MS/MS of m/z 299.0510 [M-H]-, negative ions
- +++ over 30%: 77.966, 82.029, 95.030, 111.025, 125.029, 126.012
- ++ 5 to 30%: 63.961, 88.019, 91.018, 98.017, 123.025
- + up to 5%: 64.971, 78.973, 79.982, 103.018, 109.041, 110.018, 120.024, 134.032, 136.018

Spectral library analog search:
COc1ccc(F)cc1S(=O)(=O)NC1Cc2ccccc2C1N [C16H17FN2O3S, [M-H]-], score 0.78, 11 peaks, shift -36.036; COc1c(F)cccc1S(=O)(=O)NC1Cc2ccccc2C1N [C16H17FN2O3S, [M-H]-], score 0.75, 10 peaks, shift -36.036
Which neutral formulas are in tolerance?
C12H13FN2O4S (+0.9 ppm), C7H17ClN6OS2 (-3.7 ppm), C12H16N2O3S2 (-6.5 ppm), C9H13N6O2PS (+8.1 ppm), C8H9FN8O2S (+9.9 ppm); 64 CHNOPSFCl formulas within 10 ppm
What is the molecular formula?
C12H13FN2O4S
Elucidated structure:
COc1ccc(F)cc1S(=O)(=O)NCc1ocnc1C
Instrument:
Bruker timsTOF Pro 2
CE:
60 eV
CCS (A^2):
160.9
